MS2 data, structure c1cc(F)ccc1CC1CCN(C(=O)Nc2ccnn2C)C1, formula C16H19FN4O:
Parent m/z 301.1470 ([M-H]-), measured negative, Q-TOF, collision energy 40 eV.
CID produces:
95.0302 = 24 <C6H4F->
107.0124 = 85 <C4HN3O->
109.0450 = 87 <C7H6F->
122.0355 = 34 <C5H4N3O->
135.0631 = 10 <C9H8F->
176.0878 = 100 <C11H11FN->
212.0749 = 6
301.1497 = 56
